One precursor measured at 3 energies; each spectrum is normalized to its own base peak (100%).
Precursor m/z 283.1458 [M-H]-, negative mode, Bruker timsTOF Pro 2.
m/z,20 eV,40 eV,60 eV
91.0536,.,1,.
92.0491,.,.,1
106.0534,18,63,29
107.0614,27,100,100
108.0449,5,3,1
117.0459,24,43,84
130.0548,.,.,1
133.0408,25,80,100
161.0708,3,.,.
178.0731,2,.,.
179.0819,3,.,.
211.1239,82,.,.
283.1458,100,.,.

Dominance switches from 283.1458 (C17H19N2O2-) to 133.0408 (C7H5N2O-) across the collision energy range.
1. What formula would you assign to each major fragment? 211.1239 C14H15N2-; 133.0408 C7H5N2O-; 117.0459 C7H5N2-; 107.0614 C6H7N2-; 106.0534 C6H6N2-
2. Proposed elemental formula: C17H20N2O2
3. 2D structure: Cc1ccccc1CNc1ccccc1NC(=O)C(C)O
4. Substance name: 2-hydroxy-N-(2-{[(2-methylphenyl)methyl]amino}phenyl)propanamide
